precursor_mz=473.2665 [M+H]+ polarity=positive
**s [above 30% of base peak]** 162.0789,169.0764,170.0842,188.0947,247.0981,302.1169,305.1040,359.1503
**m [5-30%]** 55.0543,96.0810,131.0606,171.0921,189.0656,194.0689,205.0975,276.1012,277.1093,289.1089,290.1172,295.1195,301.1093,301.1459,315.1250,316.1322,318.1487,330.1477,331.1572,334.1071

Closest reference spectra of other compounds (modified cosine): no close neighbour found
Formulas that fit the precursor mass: C27H32N6O2 (+1.2 ppm), C25H45O2PS2 (-1.3 ppm), C21H34F2N6O4 (-3.7 ppm), C24H38F2N2O3S (+4.5 ppm); 70 CHNOPSFCl formulas within 5 ppm
Formula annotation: C27H32N6O2
Rings/DBs: 15
Which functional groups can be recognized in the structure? amide; methoxy; primary amine; benzene ring; pyridine; piperidine; imidazole
SMILES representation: c1(-c2cc3cccnc3n2CC2CC2)nc2cc(C(=O)N3CC(N)CCC3C)cc(OC)c2n1C
MS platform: Orbitrap ID-X
Which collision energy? 60% (normalized)
